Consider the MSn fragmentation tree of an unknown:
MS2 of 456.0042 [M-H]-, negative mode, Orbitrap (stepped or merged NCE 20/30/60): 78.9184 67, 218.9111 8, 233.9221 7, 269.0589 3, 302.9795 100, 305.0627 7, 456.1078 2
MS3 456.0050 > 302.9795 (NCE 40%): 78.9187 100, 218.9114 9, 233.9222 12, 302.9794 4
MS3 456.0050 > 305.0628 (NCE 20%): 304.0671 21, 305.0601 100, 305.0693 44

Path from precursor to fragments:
C17H19BrN3O3S2- -(C7H7NOS)-> C10H12BrN2O2S-
Formula: C17H20BrN3O3S2
Best-matching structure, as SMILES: c1(Br)cccc(S(=O)(=O)N2CCN(C(=O)NC(C)c3cccs3)CC2)c1
